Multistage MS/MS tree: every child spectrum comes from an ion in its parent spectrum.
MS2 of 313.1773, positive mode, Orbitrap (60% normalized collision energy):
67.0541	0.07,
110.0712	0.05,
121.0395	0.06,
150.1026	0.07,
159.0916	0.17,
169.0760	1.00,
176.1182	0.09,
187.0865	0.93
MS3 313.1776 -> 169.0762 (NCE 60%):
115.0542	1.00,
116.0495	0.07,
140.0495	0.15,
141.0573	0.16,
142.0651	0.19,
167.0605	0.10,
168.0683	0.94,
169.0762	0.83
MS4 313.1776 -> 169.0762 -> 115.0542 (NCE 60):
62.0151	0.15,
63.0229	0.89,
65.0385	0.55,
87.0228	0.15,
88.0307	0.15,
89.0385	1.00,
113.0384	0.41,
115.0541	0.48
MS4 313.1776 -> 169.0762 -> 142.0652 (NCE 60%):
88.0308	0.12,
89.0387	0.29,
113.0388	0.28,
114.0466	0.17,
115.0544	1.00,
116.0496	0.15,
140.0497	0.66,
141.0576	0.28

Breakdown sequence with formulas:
C16H21N6O+ -(C5H12N4O)-> C11H9N2+ -(C2H2N2)-> C9H7+
C16H21N6O+ -(C5H12N4O)-> C11H9N2+ -(CHN)-> C10H8N+
Question: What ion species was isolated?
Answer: [M+H]+
Question: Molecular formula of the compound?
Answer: C16H20N6O
Question: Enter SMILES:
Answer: NC(=O)c1cnccc1N1CCC(c2nnc3n2CCC3)CC1
